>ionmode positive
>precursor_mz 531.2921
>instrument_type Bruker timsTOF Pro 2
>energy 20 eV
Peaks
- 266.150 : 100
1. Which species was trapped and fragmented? [2M+H]+
2. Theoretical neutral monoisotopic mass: 265.1426
3. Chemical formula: C13H19N3O3
